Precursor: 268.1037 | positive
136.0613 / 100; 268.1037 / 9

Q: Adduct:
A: [M+H]+
Q: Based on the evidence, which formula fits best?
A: C10H13N5O4
Q: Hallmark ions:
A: 136.0613 = protonated adenine
Q: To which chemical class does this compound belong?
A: Purine nucleosides
Q: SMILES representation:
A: Nc1ncnc2c1ncn2C1OC(CO)C(O)C1O
Q: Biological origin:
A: Crocus sativus, Ophiocordyceps sinensis and 58 more
Q: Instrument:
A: Orbitrap ID-X
Q: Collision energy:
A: NCE 20%
